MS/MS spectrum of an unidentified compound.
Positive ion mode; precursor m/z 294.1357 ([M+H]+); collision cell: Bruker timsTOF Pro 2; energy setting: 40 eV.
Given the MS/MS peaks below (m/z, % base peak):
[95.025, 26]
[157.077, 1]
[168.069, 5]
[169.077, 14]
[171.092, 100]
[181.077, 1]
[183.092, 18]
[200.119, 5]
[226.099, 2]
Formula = C16H15N5O
Groups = amide, pyridine, pyrrolidine, pyrazole
Smiles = O=C(c1cn[nH]c1)N1CCC(c2ccc3cccnc3n2)C1
